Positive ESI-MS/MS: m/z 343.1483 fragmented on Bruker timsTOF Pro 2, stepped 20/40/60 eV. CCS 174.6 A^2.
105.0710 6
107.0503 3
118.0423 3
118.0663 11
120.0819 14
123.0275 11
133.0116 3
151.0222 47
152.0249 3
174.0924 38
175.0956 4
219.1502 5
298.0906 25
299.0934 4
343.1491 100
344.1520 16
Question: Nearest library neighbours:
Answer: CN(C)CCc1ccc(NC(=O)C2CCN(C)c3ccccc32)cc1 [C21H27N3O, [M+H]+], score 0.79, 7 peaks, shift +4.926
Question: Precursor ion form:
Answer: [M+H]+
Question: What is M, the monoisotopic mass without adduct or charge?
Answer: 342.1402
Question: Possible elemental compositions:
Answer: C10H23ClN6O5 (-2.4 ppm), C19H22N2O2S (+2.4 ppm), C11H21ClF2N6O2 (+8.1 ppm); 65 CHNOPSFCl formulas within 10 ppm
Question: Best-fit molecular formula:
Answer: C19H22N2O2S
Question: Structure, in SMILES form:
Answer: CN(C)Cc1ccccc1CNC(=O)C1CSc2ccccc2O1
Question: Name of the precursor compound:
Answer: N-({2-[(dimethylamino)methyl]phenyl}methyl)-2,3-dihydro-1,4-benzoxathiine-2-carboxamide
